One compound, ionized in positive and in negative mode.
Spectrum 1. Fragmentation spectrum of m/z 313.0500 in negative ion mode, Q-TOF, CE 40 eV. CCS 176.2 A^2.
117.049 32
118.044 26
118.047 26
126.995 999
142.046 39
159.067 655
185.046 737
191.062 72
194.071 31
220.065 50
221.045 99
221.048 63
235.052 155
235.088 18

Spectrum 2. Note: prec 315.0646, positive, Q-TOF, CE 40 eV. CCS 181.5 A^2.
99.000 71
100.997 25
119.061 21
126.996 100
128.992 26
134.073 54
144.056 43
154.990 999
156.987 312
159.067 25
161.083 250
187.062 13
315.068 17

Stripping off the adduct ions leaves 314.0573 from 313.0500 as [M-H]-, 314.0573 from 315.0646 as [M+H]+.
1. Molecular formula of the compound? C15H11ClN4O2
2. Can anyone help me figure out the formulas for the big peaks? from the [M+H]+ precursor, 161.083 C8H9N4+, 154.990 C7H4ClO2+, 144.056 C8H6N3+, 126.996 C6H4ClO+, 99.000 C5H4Cl+
3. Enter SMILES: O=C(Nc1cccc(-c2nnc[nH]2)c1)c1ccc(O)c(Cl)c1
